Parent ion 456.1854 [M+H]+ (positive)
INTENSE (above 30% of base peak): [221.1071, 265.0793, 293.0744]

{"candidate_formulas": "C26H25N5OS (+0.3 ppm), C17H33F4NO4S2 (-1.3 ppm), C19H31F2NO7S (-1.8 ppm), C20H36Cl2NO4P (+4.9 ppm); 103 CHNOPSFCl formulas within 5 ppm", "formula": "C26H25N5OS", "fragments": "293.0744 C17H13N2OS+, 265.0793 C16H13N2S+", "smiles": "Cc1nn(-c2ccccc2)c2c1-c1sc(C(=O)N3CCN(c4ccccn4)CC3)cc1CC2", "name": "1-{8-METHYL-6-PHENYL-4H,5H,6H-THIENO[2,3-E]INDAZOLE-2-CARBONYL}-4-(PYRIDIN-2-YL)PIPERAZINE", "instrument": "Orbitrap ID-X", "collision_energy": "60% (normalized)"}
